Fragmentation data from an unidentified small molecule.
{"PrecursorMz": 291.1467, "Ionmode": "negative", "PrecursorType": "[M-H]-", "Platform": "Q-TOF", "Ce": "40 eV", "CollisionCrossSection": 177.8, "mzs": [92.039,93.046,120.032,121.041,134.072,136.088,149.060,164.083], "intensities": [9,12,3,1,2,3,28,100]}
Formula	C14H20N4O3
Smiles	c1(C(=O)N(C)C)cc(NC(=O)NCC2CCCO2)ccn1
